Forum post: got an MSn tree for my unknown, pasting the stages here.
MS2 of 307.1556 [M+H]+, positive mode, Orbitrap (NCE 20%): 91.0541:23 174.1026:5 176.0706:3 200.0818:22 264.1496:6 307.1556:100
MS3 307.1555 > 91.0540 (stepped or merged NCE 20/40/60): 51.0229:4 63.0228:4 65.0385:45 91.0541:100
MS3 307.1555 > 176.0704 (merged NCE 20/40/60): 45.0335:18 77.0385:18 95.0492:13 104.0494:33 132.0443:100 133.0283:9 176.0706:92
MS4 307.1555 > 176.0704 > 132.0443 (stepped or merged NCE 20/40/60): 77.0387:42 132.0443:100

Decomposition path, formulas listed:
C18H19N4O+ -(C11H12N4O)-> C7H7+
Chemical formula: C18H18N4O. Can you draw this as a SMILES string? CCc1c(C(=O)NCc2ccccc2)cnn1-c1ccccn1.
